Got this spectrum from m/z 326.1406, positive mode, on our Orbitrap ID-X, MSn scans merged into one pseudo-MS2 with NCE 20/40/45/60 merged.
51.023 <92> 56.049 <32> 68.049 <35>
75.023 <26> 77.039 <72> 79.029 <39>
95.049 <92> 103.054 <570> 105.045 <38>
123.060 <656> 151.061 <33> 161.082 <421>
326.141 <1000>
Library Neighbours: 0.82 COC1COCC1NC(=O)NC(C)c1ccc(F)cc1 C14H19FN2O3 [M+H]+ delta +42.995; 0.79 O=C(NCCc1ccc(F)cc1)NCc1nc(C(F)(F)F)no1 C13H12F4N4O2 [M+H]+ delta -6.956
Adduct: [M+H]+
Formula: C17H16FN5O
Fragments: 161.082 C8H9N4+, 123.060 C8H8F+, 103.054 C8H7+, 77.039 C6H5+, 56.049 C3H6N+
Smiles: O=C(NCCc1ccc(F)cc1)c1ccc2nnc(C3CC3)n2n1
